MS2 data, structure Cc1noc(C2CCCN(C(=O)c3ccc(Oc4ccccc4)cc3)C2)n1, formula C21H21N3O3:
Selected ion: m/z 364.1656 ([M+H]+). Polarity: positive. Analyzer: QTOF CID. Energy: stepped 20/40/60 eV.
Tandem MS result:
ions <- data.frame(peak_mz = c(115.0546, 141.0704, 169.0648, 197.0604, 364.1660),
  abundance = c(119, 261, 23, 999, 68),
  ann = c(NA, "C11H9+", "C12H9O+", "C13H9O2+", "C21H22N3O3+"))
